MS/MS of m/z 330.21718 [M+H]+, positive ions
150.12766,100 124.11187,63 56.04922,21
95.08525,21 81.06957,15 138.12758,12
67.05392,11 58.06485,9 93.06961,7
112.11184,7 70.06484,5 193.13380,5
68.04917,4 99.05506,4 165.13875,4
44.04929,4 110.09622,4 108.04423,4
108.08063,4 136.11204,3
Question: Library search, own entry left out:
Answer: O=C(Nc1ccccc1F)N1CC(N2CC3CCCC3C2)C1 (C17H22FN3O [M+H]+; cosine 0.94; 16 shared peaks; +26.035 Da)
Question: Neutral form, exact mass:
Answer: 329.2103
Question: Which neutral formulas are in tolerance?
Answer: C19H27N3O2 (-1.3 ppm), C10H29FN7O2P (-1.6 ppm), C12H24FN9O (+3.4 ppm), C16H28FN3O3 (-4.8 ppm); 11 CHNOPSFCl formulas within 5 ppm
Question: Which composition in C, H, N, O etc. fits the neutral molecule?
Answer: C19H27N3O2
Question: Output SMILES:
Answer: CCOc1ccc(NC(=O)N2CC(N3CC4CCCC4C3)C2)cc1
Question: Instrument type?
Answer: Orbitrap ID-X
Question: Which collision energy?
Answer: NCE 60
